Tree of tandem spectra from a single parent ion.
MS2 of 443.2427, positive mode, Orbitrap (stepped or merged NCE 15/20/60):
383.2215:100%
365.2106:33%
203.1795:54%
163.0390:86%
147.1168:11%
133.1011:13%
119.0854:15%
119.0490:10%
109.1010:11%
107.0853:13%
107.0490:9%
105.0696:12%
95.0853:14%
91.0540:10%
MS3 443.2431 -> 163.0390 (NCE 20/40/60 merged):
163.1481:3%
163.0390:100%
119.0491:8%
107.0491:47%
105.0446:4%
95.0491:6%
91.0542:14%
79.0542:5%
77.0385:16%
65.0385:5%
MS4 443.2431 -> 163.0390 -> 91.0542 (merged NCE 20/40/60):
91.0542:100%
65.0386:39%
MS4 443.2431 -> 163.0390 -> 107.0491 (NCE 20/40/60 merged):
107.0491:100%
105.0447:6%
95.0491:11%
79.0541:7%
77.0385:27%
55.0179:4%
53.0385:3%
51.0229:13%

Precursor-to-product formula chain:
C26H35O6+ -(C17H28O3)-> C9H7O3+ -(C2O3)-> C7H7+
C26H35O6+ -(C17H28O3)-> C9H7O3+ -(C2O2)-> C7H7O+
adduct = [M+H]+
formula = C26H34O6
class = Coumarins and derivatives
np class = Shikimates and Phenylpropanoids / Coumarins / Simple coumarins
smiles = CC(=O)OC1CCC2(C)C(COc3ccc4ccc(=O)oc4c3)C(C)(O)CCC2C1(C)C
name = 3-O-Acetylepisamarcandin
main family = Apiaceae
